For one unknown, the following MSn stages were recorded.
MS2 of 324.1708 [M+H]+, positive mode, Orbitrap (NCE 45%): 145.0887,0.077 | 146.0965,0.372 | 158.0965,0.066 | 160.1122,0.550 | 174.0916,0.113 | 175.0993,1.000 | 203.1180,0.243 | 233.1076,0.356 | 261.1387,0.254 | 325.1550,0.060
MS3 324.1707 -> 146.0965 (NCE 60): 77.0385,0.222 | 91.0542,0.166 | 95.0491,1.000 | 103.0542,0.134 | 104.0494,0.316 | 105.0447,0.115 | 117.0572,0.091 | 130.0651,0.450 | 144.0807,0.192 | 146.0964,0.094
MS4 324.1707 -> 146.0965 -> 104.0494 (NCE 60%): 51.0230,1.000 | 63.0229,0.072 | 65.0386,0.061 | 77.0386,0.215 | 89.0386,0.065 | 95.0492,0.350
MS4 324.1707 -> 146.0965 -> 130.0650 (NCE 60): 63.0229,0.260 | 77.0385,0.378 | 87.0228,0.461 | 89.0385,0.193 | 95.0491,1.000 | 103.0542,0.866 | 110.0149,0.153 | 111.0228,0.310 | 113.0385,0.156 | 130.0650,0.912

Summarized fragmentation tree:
C19H22N3O2+ -(C9H10N2O2)-> C10H12N+ -(C3H6)-> C7H6N+
C19H22N3O2+ -(C9H10N2O2)-> C10H12N+ -(CH4)-> C9H8N+
1. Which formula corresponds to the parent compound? C19H21N3O2
2. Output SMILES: Cc1ccc(NC2CCCN(c3ccccc3)C2=O)cc1C(N)=O
